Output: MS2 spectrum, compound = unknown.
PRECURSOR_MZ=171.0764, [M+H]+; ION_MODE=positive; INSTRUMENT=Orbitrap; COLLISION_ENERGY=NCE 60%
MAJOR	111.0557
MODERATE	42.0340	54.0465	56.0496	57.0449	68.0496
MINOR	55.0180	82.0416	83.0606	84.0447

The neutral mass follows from [M+H]+ as 171.0764 - 1.0073 = 170.0691 Da.
2 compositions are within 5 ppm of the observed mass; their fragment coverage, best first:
C7H10N2O3 -0.1 ppm, 100%
C5H12F2N2S +1.2 ppm, 30%
Result: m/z 111.0557 explained (C5H7N2O+, C7H10N2O3); not explained (C5H12F2N2S).
The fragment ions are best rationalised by C7H10N2O3 (delta -0.1 ppm, RDBE 4).
The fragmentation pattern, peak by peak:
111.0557 C5H7N2O+, loss of acetic acid (C2H4O2)
83.0606 C4H7N2+, loss of C3H4O3
68.0496 C4H6N+, loss of C3H5NO3
57.0449 C2H5N2+, loss of C5H6O3
56.0496 C3H6N+, loss of C4H5NO3
54.0465 C4H6+, loss of C3H5N2O3
42.0340 C2H4N+, loss of C5H7NO3
Annotation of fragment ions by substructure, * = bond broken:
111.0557 *CC1C(=O)NN=C1C
57.0449 *NN=C(*)C
Taken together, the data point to CC1=NNC(=O)C1CCC(=O)O (C7H10N2O3).
